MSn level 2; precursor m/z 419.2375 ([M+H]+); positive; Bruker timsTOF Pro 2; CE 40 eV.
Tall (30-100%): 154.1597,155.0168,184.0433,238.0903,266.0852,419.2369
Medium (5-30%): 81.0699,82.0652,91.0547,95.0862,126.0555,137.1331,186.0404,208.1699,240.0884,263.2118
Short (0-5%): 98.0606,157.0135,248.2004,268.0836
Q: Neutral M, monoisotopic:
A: 418.2290
Q: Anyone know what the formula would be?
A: C23H34N2O3S
Q: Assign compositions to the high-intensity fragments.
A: 266.0852 C13H16NO3S+; 238.0903 C12H16NO2S+; 208.1699 C13H22NO+; 184.0433 C8H10NO2S+; 155.0168 C7H7O2S+; 154.1597 C10H20N+; 137.1331 C10H17+; 91.0547 C7H7+
Q: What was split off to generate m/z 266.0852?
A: C10H19N
Q: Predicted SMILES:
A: Cc1ccc(S(=O)(=O)N2CCC(C(=O)N3CC4(C)CC3CC(C)(C)C4)CC2)cc1
Q: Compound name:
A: 1,3,3-trimethyl-6-[1-(4-methylbenzenesulfonyl)piperidine-4-carbonyl]-6-azabicyclo[3.2.1]octane
